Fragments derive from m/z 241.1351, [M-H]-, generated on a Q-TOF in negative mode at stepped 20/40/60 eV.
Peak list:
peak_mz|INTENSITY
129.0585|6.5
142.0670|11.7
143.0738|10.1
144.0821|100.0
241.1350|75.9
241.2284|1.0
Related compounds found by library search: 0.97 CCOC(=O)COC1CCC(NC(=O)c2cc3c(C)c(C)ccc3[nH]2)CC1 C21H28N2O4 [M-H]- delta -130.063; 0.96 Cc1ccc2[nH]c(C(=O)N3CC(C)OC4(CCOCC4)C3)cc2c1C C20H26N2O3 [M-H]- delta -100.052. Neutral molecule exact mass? 242.1419. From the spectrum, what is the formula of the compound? C15H18N2O. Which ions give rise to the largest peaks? 144.0821 C10H10N-, 143.0738 C10H9N-, 142.0670 C10H8N-, 129.0585 C9H7N-. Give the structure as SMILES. Cc1ccc2[nH]c(C(=O)NCC3CC3)cc2c1C. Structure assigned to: N-(cyclopropylmethyl)-4,5-dimethyl-1H-indole-2-carboxamide.
